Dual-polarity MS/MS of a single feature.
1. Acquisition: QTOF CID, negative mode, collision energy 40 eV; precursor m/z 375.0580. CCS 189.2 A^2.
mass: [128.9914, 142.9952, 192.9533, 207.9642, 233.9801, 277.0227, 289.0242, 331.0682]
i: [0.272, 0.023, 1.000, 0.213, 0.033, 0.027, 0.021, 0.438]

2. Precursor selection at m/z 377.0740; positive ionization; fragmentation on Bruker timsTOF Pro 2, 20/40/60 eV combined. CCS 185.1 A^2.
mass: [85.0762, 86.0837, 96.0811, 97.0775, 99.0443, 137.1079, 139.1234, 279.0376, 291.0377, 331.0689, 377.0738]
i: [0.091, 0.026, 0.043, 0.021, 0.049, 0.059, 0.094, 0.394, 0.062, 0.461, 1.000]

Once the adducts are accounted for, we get 376.0653 from 375.0580 as [M-H]-, 376.0667 from 377.0740 as [M+H]+.
Predicted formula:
C15H18ClFN2O4S
Identify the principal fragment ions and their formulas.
from the [M+H]+ precursor, 331.0689 C14H17ClFN2O2S+, 291.0377 C11H13ClFN2O2S+, 279.0376 C10H13ClFN2O2S+, 139.1234 C8H15N2+, 85.0762 C4H9N2+
Structure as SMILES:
O=C(O)C(C1CC1)N1CCN(S(=O)(=O)c2ccc(F)c(Cl)c2)CC1
